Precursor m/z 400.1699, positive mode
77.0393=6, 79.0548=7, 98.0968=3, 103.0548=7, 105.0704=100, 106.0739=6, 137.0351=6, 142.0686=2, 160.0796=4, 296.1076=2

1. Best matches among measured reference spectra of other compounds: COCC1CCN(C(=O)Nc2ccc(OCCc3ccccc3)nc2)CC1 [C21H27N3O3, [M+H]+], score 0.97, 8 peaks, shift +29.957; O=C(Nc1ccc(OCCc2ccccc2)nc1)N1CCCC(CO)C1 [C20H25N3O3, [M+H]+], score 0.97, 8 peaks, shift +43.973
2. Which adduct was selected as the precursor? [M+H]+
3. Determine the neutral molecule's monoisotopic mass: 399.1617
4. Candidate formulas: C21H25N3O3S (+2.4 ppm), C11H26F4N5O4P (-8.1 ppm), C18H27ClFN5S (-8.4 ppm), C9H22F5N9OS (+9.5 ppm); 107 CHNOPSFCl formulas within 10 ppm
5. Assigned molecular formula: C21H25N3O3S
6. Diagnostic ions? 77.0393 = phenyl
7. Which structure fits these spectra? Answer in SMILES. O=C(Nc1ccc(OCCc2ccccc2)nc1)N1CCC2CCC(C1)S2=O
8. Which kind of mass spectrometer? Bruker timsTOF Pro 2
9. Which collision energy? 40 eV
10. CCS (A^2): 197.1
